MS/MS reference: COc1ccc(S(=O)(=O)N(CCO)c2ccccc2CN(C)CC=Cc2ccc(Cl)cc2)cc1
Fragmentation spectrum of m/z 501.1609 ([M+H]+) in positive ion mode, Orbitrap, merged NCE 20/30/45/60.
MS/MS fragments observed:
115.054 = 30; 116.062 = 37; 117.057 = 3; 118.065 = 8; 120.081 = 3; 125.015 = 2; 132.081 = 4; 133.065 = 3; 143.061 = 2; 147.092 = 3; 148.076 = 9; 149.084 = 4; 151.031 = 100; 179.118 = 3; 180.058 = 10; 501.161 = 10
